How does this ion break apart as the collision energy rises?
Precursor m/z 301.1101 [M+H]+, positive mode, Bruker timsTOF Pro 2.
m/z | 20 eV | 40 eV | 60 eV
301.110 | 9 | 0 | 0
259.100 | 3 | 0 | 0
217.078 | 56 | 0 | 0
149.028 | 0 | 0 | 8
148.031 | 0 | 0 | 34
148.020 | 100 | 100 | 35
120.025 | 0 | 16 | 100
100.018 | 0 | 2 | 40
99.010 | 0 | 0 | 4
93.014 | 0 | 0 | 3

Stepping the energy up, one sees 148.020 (C8H3FNO+) lose its lead to 120.025 (C7H3FN+).
Formula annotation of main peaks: 217.078 C12H10FN2O+; 148.020 C8H3FNO+; 120.025 C7H3FN+; 100.018 C7H2N+. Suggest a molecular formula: C15H13FN4O2. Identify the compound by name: 2-fluoro-5-[2-(5-methyl-1,2,4-oxadiazol-3-yl)pyrrolidine-1-carbonyl]benzonitrile. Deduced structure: Cc1nc(C2CCCN2C(=O)c2ccc(F)c(C#N)c2)no1.
